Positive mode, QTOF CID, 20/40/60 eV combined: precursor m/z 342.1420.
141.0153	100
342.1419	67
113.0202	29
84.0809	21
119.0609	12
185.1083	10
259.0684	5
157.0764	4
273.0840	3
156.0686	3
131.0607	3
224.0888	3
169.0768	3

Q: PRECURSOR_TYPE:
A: [M+H]+
Q: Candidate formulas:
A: C13H22ClF6N (+0.7 ppm), C14H23N5OS2 (+0.9 ppm), C12H24ClN3O6 (-1.9 ppm), C19H17F2N3O (+2.2 ppm), C18H25Cl2NO (+10.0 ppm); 55 CHNOPSFCl formulas within 10 ppm
Q: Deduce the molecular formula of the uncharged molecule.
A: C19H17F2N3O
Q: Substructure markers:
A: 84.0809 = tetrahydropyridinium (piperidine type)
Q: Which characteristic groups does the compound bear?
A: amide, benzene ring, piperidine, imidazole, aryl fluoride
Q: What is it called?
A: 2-[1-(3,4-difluorobenzoyl)piperidin-2-yl]-1H-1,3-benzodiazole
Q: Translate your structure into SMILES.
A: O=C(c1ccc(F)c(F)c1)N1CCCCC1c1nc2ccccc2[nH]1
